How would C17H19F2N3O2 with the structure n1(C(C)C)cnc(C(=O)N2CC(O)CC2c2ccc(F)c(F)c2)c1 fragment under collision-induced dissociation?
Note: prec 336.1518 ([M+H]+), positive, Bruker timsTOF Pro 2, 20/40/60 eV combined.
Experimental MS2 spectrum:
95.0246	73.5
137.0720	100.0
155.0828	5.1
196.1088	49.1
318.1420	32.6
336.1526	21.5
